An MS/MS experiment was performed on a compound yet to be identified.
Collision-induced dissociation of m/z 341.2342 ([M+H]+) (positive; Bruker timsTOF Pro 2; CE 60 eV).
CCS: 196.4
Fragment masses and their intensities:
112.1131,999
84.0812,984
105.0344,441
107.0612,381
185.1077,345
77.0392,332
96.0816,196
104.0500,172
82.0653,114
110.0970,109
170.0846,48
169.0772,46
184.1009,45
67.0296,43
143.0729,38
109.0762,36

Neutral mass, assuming [M+H]+: 341.2342 - 1.0073 = 340.2269 Da.
21 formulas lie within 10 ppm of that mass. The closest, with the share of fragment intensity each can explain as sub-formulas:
C17H29FN4O2 -1.6 ppm, 90%
C20H28N4O +1.8 ppm, 100%
C18H33N2O2P -3.1 ppm, 89%
Going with C20H28N4O here - most fragments fit it, +1.8 ppm off, RDBE 9.
Product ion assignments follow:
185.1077 C12H13N2+, loss of C8H16N2O
112.1131 C7H14N+, loss of C13H15N3O
107.0612 C6H7N2+, loss of C14H22N2O
105.0344 C7H5O+, loss of C13H24N4; benzoyl
104.0500 C7H6N+, loss of C13H23N3O
96.0816 C6H10N+, loss of C14H19N3O
84.0812 C5H10N+, loss of C15H19N3O; tetrahydropyridinium (piperidine type)
82.0653 C5H8N+, loss of C15H21N3O
77.0392 C6H5+, loss of C14H24N4O; phenyl
The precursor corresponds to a C20H28N4O species with structure CCN1CCCC(NC(=O)c2ccc(Cn3nc(C)cc3C)cc2)C1.
